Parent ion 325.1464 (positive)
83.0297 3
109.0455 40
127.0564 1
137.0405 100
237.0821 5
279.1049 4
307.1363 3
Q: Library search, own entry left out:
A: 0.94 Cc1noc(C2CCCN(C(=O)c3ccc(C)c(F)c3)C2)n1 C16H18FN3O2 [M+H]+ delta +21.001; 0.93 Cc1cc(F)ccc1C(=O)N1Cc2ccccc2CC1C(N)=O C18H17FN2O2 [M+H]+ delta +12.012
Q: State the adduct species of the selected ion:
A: [M+H]+
Q: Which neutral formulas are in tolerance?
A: C18H17FN4O (+1.5 ppm), C10H21F5N4S (-4.9 ppm), C12H22ClFN4O3 (+8.3 ppm); 46 CHNOPSFCl formulas within 10 ppm
Q: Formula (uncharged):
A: C18H17FN4O
Q: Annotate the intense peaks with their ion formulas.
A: 307.1363 C18H16FN4+, 279.1049 C16H12FN4+, 137.0405 C8H6FO+, 109.0455 C7H6F+
Q: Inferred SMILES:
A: CCc1n[nH]c(-c2ccccc2NC(=O)c2ccc(C)c(F)c2)n1
Q: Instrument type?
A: Bruker timsTOF Pro 2
Q: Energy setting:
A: 40 eV
Q: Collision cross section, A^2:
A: 178.1
